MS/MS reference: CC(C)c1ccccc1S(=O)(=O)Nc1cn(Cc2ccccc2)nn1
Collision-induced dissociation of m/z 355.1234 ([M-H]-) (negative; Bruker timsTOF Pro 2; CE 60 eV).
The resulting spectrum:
[63.963, 1.00] [O2S-], [77.041, 0.06] [C6H5-], [103.057, 0.06] [C8H7-], [119.050, 0.06], [119.085, 0.09] [C9H11-], [135.081, 0.66], [180.010, 0.02], [183.048, 0.79] [C9H11O2S-]
Ion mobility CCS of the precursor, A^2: 184.5
